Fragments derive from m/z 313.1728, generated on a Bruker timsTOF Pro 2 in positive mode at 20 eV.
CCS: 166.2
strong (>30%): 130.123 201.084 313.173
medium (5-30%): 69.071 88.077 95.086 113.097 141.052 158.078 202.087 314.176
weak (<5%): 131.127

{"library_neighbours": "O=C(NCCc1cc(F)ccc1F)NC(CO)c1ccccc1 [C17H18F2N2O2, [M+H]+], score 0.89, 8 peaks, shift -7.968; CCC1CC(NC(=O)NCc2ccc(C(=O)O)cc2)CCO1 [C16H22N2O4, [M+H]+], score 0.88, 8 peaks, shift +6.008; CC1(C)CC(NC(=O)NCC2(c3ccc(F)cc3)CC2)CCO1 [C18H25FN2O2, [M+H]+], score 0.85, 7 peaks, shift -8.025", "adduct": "[M+H]+", "formula": "C16H22F2N2O2", "precursor_ion": "C16H23F2N2O2+", "fragments": "201.084 C9H11F2N2O+, 158.078 C8H10F2N+, 130.123 C7H16NO+, 113.097 C7H13O+, 69.071 C5H9+", "smiles": "CC1CC(NC(=O)NCCc2ccc(F)c(F)c2)CC(C)O1"}
